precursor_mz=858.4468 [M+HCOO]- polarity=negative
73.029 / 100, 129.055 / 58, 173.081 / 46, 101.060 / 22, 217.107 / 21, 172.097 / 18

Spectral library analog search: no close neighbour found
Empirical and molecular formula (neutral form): C41H67NO15
Pathway, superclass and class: Polyketides; Macrolides; Erythromycins
Title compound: Midecamycin
Top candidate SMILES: CCC(=O)OC1CC(=O)OC(C)CC=CC=CC(O)C(C)CC(CC=O)C(OC2OC(C)C(OC3CC(C)(O)C(OC(=O)CC)C(C)O3)C(N(C)C)C2O)C1OC
Documented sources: Streptomyces mycarofaciens, Streptomyces fradiae
Instrument: Orbitrap ID-X
Collision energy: 15% (normalized)
